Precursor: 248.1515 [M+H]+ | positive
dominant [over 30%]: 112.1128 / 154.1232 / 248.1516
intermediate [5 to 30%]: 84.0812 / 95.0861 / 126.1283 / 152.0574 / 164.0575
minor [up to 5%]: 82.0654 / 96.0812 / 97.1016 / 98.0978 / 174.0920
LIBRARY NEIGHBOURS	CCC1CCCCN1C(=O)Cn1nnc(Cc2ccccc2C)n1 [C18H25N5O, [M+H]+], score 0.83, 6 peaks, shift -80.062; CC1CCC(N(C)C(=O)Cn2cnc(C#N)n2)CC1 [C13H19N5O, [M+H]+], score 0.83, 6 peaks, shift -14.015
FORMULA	C12H17N5O
FRAGMENTS	164.0575 C6H6N5O+; 154.1232 C9H16NO+; 152.0574 C5H6N5O+; 126.1283 C8H16N+; 112.1128 C7H14N+; 97.1016 C7H13+; 95.0861 C7H11+; 84.0812 C5H10N+
DIAGNOSTIC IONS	84.0812 = tetrahydropyridinium (piperidine type)
GROUPS	amide; nitrile; piperidine
SMILES	CCC1CCCCN1C(=O)Cn1cnc(C#N)n1
INSTRUMENT	Bruker timsTOF Pro 2
COLLISION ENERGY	20/40/60 eV combined
